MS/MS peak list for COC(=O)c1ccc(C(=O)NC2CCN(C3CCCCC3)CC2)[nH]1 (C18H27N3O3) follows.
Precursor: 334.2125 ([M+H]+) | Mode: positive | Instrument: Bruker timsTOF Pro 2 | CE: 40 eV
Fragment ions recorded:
Ion m/z	rel. int.	Ion
83.0860	10	C6H11+
84.0813	67	C5H10N+
101.1076	19	C5H13N2+
120.0084	18	C6H2NO2+
137.0350	4	C6H5N2O2+
149.0348	3	C7H5N2O2+
152.0347	6	C7H6NO3+
164.1438	5	C11H18N+
166.1593	100	C11H20N+
183.1859	9	C11H23N2+
203.0817	18	C11H11N2O2+
220.1083	21	C11H14N3O2+
302.1869	56	C17H24N3O2+
CCS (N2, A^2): 187.8
